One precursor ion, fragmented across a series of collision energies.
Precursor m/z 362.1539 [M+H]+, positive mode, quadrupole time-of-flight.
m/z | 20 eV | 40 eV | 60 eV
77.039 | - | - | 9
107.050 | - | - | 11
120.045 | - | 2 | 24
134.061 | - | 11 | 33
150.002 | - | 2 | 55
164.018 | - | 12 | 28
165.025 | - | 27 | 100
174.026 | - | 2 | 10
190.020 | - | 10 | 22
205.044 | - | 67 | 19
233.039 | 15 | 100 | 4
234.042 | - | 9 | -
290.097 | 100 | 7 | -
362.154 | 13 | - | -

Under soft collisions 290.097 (C14H16N3O2S+) leads; under hard collisions 165.025 (C8H7NOS+) leads.
Question: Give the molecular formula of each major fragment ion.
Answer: 290.097 C14H16N3O2S+; 233.039 C11H9N2O2S+; 205.044 C10H9N2OS+; 190.020 C9H6N2OS+; 174.026 C9H6N2S+; 165.025 C8H7NOS+; 164.018 C8H6NOS+; 150.002 C7H4NOS+
Question: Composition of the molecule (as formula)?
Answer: C18H23N3O3S
Question: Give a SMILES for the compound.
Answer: COc1ccc(Nc2nc(C(=O)N3CC(C)OCC3(C)C)cs2)cc1
Question: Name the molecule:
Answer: N-(4-methoxyphenyl)-4-(2,5,5-trimethylmorpholine-4-carbonyl)-1,3-thiazol-2-amine
